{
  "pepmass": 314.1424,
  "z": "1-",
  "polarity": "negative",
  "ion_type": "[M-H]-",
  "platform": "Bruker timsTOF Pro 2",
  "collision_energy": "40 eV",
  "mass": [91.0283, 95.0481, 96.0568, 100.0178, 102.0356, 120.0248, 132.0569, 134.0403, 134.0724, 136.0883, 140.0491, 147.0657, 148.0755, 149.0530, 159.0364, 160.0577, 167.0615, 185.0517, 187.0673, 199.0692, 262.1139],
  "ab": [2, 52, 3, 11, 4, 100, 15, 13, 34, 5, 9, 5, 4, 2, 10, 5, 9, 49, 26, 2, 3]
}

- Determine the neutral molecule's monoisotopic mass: 315.1495
- What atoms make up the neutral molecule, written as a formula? C16H18FN5O
- Which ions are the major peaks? 187.0673 C11H8FN2-, 185.0517 C11H6FN2-, 134.0724 C7H8N3-, 134.0403 C8H5FN-, 132.0569 C7H6N3-, 120.0248 C7H3FN-, 100.0178 C7H2N-, 95.0481 C6H7O-
- What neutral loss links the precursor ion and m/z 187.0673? C5H9N3O
- Which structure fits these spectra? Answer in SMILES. COC1CC(c2nc(C)n[nH]2)N(Cc2ccc(C#N)c(F)c2)C1
